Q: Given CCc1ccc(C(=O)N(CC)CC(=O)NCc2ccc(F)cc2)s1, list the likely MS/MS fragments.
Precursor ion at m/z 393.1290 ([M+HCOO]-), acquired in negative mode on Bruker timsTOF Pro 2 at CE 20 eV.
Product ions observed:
235.0883 <100> <C12H12FN2O2->
347.1329 <8>
347.1220 <7> <C18H20FN2O2S->
111.0266 <4> <C6H7S->
206.0456 <4>
347.1165 <3>
207.0575 <3> <C10H8FN2O2->
206.0512 <2>
CCS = 194.5
